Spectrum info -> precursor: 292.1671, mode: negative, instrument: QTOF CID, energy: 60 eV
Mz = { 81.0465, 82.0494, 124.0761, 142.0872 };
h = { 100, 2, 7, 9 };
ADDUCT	[M-H]-
CANDIDATE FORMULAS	C15H23N3O3 (+1.5 ppm), C13H28NO4P (-4.2 ppm), C9H24N7O2P (+5.0 ppm), C13H20FN7 (-7.0 ppm), C15H23F4N (-7.8 ppm); 13 CHNOPSFCl formulas within 10 ppm
FORMULA	C15H23N3O3
FRAGMENTS	142.0872 C7H12NO2-, 124.0761 C7H10NO-, 81.0465 C4H5N2-
SMILES	Cc1nccn1CCCC(=O)NC1CCC(C(=O)O)CC1
